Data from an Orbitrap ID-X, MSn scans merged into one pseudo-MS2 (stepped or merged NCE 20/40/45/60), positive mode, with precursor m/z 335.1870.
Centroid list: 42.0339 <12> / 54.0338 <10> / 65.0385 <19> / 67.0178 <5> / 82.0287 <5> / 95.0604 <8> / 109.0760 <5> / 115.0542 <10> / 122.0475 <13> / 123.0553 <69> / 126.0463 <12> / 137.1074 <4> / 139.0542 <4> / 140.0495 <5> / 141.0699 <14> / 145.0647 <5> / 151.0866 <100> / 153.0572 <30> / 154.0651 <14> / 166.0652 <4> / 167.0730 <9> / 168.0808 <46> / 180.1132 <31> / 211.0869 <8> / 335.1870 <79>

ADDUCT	[M+H]+
FORMULA	C20H22N4O
SMILES	CCn1nc(C)c(C(=O)N2CC=C(c3ccc(C#N)cc3)CC2)c1C
